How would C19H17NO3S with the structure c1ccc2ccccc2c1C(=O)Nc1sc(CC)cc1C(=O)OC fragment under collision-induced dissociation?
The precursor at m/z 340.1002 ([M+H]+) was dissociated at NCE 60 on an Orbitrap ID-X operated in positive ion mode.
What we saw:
over 30% | 145.064 155.049 [C11H7O+] 155.060
5 to 30% | 127.054 [C10H7+] 103.054
up to 5% | 117.070
